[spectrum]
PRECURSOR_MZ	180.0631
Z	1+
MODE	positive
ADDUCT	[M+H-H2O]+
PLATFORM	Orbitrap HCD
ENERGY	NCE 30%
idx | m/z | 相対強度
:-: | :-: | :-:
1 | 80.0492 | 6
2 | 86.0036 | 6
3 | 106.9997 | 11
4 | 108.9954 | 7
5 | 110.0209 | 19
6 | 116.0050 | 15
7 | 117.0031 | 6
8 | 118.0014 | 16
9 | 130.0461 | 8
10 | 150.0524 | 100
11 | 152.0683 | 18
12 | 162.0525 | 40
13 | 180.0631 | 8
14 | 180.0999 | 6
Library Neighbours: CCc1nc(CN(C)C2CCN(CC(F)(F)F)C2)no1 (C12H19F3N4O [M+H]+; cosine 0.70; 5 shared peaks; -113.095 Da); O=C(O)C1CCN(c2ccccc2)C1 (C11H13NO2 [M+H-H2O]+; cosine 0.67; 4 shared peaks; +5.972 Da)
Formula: C7H10F3NO2
Precursor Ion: C7H9F3NO+
Smiles: O=C(O)C1CCN(CC(F)(F)F)C1
